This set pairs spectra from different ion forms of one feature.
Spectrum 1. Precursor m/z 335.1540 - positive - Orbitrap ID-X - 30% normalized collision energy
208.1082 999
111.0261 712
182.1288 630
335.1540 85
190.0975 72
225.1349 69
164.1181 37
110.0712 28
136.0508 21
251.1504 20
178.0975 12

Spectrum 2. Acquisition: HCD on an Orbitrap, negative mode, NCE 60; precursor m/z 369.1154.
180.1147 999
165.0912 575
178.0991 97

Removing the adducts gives 334.1467 from 335.1540 as [M+H]+, 334.1460 from 369.1154 as [M+Cl]-.
FORMULA: C16H22N4O2S
FRAGMENTS: from the [M+H]+ precursor, 225.1349 C10H17N4O2+; 208.1082 C10H14N3O2+; 190.0975 C10H12N3O+; 182.1288 C9H16N3O+; 111.0261 C6H7S+
SMILES: CC(NC(=O)Nc1cc(C2CCCOC2)nn1C)c1cccs1
